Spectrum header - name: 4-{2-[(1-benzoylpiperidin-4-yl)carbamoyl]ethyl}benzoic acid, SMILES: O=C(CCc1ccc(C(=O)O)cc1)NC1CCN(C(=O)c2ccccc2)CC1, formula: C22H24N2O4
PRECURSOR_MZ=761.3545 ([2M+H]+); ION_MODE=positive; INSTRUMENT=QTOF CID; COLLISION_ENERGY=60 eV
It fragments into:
105.035, 19 / 131.050, 2 / 186.091, 23 / 205.137, 5 / 363.171, 100
Ion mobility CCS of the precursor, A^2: 265.0
